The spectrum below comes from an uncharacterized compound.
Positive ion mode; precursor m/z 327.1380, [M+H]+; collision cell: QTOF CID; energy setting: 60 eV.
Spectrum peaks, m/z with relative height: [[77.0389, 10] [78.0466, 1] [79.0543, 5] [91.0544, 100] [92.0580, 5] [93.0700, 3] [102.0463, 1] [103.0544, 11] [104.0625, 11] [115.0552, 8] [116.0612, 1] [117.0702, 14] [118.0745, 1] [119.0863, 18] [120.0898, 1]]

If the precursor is [M+H]+, then M = 327.1380 - 1.0073 = 326.1307 Da.
Formula: C15H22N2O4S, +2.1 ppm, RDBE 6 (one of 53 candidates at 10 ppm).
Observed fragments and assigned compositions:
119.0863 C9H11+, loss of C6H12N2O4S
117.0702 C9H9+, loss of C6H14N2O4S
104.0625 C8H8+, loss of C7H15N2O4S
103.0544 C8H7+, loss of C7H16N2O4S
91.0544 C7H7+, loss of C8H16N2O4S; benzyl/tropylium
79.0543 C6H7+, loss of C9H16N2O4S
77.0389 C6H5+, loss of C9H18N2O4S; phenyl
Fragment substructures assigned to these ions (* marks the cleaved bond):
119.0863 *c1cccc(C(C)C)c1
117.0702 *c1cccc(C(C)C)c1
79.0543 *c1cccc(*)c1
77.0389 *c1cccc(*)c1
Confirmed: c1ccc(C(C)C)cc1S(=O)(=O)N1CC(OC)CC1C(N)=O (C15H22N2O4S).
